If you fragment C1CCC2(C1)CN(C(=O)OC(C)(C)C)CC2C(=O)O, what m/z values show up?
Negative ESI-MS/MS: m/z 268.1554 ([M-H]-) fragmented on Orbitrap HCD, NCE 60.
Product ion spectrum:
(41.0028 3)
(57.0340 100)
(73.0652 58)
(168.1020 26)
